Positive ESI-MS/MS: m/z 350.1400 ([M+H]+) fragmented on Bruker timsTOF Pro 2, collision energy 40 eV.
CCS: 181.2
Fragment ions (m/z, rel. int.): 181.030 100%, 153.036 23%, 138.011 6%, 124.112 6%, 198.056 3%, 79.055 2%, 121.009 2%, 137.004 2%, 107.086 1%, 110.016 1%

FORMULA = C18H20FNO5
SMILES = COC(=O)c1cc(F)cc(C(=O)N2C(C(=O)O)CC3CCCCC32)c1
